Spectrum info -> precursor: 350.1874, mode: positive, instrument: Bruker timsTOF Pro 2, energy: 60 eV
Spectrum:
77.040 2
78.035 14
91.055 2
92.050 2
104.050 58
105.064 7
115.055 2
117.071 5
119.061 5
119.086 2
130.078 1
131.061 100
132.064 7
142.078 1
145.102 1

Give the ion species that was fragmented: [M+H]+. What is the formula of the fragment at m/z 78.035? C5H4N+. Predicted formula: C21H23N3O2. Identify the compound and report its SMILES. Cc1ccc(C2(C(=O)NCc3cnn4ccccc34)CCOCC2)cc1.
